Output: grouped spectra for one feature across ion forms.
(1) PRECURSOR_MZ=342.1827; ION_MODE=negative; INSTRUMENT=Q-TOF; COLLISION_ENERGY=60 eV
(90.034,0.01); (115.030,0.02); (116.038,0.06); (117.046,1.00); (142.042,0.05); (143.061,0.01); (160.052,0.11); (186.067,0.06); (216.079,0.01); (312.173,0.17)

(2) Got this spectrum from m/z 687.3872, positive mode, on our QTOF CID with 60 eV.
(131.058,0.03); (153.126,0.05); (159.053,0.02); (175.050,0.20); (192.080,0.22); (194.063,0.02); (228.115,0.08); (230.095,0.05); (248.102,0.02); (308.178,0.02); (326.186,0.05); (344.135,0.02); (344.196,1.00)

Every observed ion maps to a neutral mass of 343.1900 from 342.1827 as [M-H]-, 343.1900 from 687.3872 as [2M+H]+.
Formula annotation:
C19H25N3O3
Which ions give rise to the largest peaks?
from the [M-H]- precursor, 312.173 C18H22N3O2-, 186.067 C10H8N3O-, 160.052 C8H6N3O-, 117.046 C7H5N2-, 116.038 C7H4N2-
Write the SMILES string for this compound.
O=C(NC1CCOC2(CCCCC2)C1)c1ccc2[nH]c(CO)nc2c1
